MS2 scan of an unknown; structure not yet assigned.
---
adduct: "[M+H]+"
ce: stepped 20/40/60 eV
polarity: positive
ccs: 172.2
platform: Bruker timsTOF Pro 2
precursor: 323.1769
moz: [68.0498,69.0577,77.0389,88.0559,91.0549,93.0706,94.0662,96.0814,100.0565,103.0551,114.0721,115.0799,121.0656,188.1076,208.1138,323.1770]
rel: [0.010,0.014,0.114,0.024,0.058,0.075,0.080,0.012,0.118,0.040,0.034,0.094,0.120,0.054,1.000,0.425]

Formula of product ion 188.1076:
C9H15FNO2+
Composition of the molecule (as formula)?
C17H23FN2O3
Moieties:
amide, tertiary amine, benzene ring, morpholine, pyrrolidine
Predicted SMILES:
O1CCN(C(=O)C2CC(F)CN2CCOc2ccccc2)CC1
